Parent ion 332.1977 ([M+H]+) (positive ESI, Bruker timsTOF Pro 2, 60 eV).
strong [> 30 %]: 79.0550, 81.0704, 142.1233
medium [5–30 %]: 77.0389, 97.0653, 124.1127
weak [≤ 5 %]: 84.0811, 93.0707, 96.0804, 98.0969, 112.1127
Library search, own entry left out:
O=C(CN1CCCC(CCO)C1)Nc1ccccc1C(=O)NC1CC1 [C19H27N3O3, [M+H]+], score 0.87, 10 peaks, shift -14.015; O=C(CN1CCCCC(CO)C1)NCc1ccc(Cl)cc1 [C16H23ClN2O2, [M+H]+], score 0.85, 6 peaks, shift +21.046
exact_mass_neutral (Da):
331.1896
Neutral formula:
C18H25N3O3
Give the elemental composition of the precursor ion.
C18H26N3O3+
RDBE:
8
Which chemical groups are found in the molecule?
alcohol; methoxy; tertiary amine; benzene ring
Name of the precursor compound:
(1-{[3-(3-methoxy-4-methylphenyl)-1,2,4-oxadiazol-5-yl]methyl}azepan-3-yl)methanol
Give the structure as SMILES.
COc1cc(-c2noc(CN3CCCCC(CO)C3)n2)ccc1C
